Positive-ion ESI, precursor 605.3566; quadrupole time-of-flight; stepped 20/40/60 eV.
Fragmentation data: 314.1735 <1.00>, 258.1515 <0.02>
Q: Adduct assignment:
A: [2M+Na]+
Q: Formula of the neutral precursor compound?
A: C17H25NO3
Q: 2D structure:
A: COC1CCC(C)(CNC(=O)c2occ3c2CCC3)CC1
